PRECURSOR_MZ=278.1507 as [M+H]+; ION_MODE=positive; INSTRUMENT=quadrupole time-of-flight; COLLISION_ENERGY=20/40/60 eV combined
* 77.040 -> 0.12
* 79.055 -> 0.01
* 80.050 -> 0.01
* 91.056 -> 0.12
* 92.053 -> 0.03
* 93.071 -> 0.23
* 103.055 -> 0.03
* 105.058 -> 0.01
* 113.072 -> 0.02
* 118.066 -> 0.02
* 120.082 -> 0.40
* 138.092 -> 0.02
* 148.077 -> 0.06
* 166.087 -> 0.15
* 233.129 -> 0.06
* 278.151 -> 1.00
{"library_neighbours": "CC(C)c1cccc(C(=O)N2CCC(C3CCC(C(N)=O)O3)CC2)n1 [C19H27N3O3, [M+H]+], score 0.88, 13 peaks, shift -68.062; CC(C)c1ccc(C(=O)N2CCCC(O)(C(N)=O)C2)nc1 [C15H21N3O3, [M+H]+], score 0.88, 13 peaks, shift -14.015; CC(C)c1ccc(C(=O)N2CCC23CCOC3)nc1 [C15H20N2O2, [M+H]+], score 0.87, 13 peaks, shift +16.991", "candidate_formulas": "C11H20FN3O4 (-1.3 ppm), C14H19N3O3 (+2.8 ppm), C12H21F2N3S (+3.6 ppm), C9H20ClN7O (+5.9 ppm), C8H20N7O2P (+6.5 ppm); 12 CHNOPSFCl formulas within 10 ppm", "formula": "C14H19N3O3", "rdbe": "7", "groups": "amide; alcohol; pyridine; pyrrolidine", "smiles": "CC(C)c1cccc(C(=O)N2CCC(O)(C(N)=O)C2)n1", "name": "3-hydroxy-1-[6-(propan-2-yl)pyridine-2-carbonyl]pyrrolidine-3-carboxamide"}
